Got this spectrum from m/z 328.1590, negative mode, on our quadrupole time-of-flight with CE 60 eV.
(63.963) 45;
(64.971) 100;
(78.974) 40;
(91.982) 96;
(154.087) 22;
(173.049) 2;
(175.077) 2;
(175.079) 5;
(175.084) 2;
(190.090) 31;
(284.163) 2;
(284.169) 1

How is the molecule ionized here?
[M-H]-
Identify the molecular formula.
C16H27NO4S
Give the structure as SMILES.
CC1(CS(=O)(=O)N2CCC3(C(=O)O)CCCC23)CCCCC1
